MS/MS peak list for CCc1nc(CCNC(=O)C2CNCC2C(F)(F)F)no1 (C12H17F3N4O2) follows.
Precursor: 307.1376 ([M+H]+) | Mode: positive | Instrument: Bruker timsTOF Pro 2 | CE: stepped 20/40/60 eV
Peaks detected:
m=86.072;h=8
m=89.021;h=6
m=91.036;h=4
m=98.041;h=12
m=98.072;h=31
m=109.027;h=11
m=125.072;h=3
m=137.022;h=15
m=138.053;h=43
m=142.098;h=14
m=154.098;h=28
m=166.048;h=37
m=222.086;h=22
m=278.112;h=16
m=289.128;h=14
m=307.138;h=100
